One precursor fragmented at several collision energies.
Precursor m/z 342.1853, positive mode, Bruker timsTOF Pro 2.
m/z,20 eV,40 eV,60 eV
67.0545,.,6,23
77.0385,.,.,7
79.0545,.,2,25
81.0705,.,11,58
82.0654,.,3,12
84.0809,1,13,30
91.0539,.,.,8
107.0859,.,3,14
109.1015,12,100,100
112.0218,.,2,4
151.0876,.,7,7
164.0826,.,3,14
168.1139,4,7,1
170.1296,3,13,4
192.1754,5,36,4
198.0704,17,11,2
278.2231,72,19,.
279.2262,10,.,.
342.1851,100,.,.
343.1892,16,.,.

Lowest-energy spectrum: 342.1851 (C16H28N3O3S+) on top. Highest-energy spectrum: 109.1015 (C8H13+) on top.
Adduct	[M+H]+
Fragments	198.0704 C8H12N3OS+, 170.1296 C8H16N3O+, 109.1015 C8H13+, 107.0859 C8H11+, 84.0809 C5H10N+, 82.0654 C5H8N+, 81.0705 C6H9+, 79.0545 C6H7+
Formula	C16H27N3O3S
Smiles	O=C1NCCN1C1CCCN(S(=O)(=O)CC23CCC(CC2)C3)C1
